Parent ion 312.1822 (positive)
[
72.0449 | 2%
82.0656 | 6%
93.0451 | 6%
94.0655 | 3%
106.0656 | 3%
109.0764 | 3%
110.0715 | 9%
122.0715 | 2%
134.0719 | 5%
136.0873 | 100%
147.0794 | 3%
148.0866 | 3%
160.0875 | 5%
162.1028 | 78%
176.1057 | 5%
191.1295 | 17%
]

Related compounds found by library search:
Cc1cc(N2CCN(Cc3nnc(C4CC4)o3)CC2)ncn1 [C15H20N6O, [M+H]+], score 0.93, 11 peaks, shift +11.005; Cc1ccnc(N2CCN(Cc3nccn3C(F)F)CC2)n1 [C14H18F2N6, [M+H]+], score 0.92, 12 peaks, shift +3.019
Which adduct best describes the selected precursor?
[M+H]+
Formula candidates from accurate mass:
C17H21N5O (+1.0 ppm), C9H25N7O3S (+3.1 ppm), C16H25NO5 (+5.3 ppm); 20 CHNOPSFCl formulas within 10 ppm
Provide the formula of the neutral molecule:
C17H21N5O
Assign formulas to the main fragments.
191.1295 C10H15N4+; 162.1028 C9H12N3+; 136.0873 C7H10N3+
How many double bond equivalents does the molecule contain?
10
Structure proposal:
Cc1ccnc(N2CCN(CC(=O)Nc3ccccc3)CC2)n1
Instrument:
Bruker timsTOF Pro 2
Collision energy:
40 eV
Collision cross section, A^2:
182.0
